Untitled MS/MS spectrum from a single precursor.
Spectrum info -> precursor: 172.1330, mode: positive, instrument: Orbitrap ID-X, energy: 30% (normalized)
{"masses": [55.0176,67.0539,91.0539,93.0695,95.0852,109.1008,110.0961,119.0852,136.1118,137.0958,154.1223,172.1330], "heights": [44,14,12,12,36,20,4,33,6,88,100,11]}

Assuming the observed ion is [M+H]+, M is 172.1330 - 1.0073 = 171.1257 Da.
A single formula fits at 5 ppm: C9H17NO2 (-1.2 ppm; RDBE 2).
Explained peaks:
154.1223 C9H16NO+, loss of water (H2O)
137.0958 C9H13O+, loss of H5NO
136.1118 C9H14N+, loss of two waters (H4O2)
119.0852 C9H11+, loss of H7NO2
109.1008 C8H13+, loss of CH5NO2
95.0852 C7H11+, loss of C2H7NO2
93.0695 C7H9+, loss of C2H9NO2
67.0539 C5H7+, loss of C4H11NO2
55.0176 C3H3O+, loss of C6H15NO
Parts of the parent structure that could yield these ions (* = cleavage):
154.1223 *C(=O)CC1(CN)CCCCC1
137.0958 *CC1(CC(*)=O)CCCCC1
109.1008 *CC1(C*)CCCCC1
67.0539 *CCCCC*
Class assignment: Organic acids and derivatives > Carboxylic acids and derivatives > Amino acids, peptides, and analogues
The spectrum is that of gabapentin, C9H17NO2, SMILES NCC1(CC(=O)O)CCCCC1.
